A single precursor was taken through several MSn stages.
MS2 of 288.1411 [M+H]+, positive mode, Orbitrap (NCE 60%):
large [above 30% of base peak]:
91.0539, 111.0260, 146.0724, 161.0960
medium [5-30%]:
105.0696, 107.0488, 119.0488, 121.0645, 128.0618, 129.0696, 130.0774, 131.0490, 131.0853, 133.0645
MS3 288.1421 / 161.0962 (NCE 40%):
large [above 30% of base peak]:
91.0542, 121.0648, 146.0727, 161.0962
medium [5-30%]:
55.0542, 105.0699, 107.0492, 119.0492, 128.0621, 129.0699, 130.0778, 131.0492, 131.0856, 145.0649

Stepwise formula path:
C17H22NOS+, minus C6H9NS gives C11H13O+
Q: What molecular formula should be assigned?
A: C17H21NOS
Q: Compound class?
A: Tetralins
Q: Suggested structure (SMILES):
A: COc1cccc2c1CCC(NCCc1cccs1)C2
